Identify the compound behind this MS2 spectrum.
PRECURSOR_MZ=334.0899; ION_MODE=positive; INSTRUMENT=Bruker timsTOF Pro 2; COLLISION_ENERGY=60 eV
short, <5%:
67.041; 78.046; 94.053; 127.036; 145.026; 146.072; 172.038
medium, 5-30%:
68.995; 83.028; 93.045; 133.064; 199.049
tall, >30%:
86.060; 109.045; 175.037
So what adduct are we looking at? [M+H]+
Formula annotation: C14H14F3NO5
Structure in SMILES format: O=C(O)C1CN(C(=O)Cc2ccc(OC(F)(F)F)cc2)CCO1
Name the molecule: 4-{2-[4-(trifluoromethoxy)phenyl]acetyl}morpholine-2-carboxylic acid
